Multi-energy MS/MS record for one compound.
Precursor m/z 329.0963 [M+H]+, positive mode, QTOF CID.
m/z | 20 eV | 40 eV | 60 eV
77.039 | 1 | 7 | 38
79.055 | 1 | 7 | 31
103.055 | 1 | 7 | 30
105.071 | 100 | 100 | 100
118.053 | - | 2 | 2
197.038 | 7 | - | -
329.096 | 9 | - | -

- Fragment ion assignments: 105.071 C8H9+; 103.055 C8H7+; 79.055 C6H7+; 77.039 C6H5+
- Molecular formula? C17H16N2O3S
- Best-matching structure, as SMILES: CC(c1ccccc1)c1nc(-c2ccc(S(C)(=O)=O)cc2)no1
